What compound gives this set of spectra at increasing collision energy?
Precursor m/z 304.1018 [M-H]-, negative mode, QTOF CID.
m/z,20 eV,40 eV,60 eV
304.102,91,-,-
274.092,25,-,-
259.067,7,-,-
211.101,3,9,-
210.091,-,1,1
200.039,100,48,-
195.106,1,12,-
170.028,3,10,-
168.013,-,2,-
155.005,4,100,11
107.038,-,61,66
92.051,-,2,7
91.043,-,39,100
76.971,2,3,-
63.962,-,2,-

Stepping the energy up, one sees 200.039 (C8H10NO3S-) lose its lead to 91.043 (C6H5N-).
- Which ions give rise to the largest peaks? 274.092 C15H16NO2S-; 200.039 C8H10NO3S-; 195.106 C14H13N-; 170.028 C7H8NO2S-; 155.005 C6H5NO2S-; 91.043 C6H5N-
- Formula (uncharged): C16H19NO3S
- Can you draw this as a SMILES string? Cc1ccccc1CNc1ccc(S(=O)(=O)CCO)cc1
